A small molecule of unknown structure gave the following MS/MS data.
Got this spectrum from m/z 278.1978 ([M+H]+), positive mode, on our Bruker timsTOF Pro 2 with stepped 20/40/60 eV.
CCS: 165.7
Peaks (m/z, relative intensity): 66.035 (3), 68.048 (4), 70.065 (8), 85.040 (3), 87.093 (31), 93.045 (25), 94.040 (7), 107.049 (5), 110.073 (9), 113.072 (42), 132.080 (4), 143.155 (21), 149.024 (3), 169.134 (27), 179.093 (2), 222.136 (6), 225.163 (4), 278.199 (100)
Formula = C14H23N5O
Smiles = CC(C)(C)N1CCC(NC(=O)NCc2cnccn2)C1
Name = 3-(1-tert-butylpyrrolidin-3-yl)-1-[(pyrazin-2-yl)methyl]urea
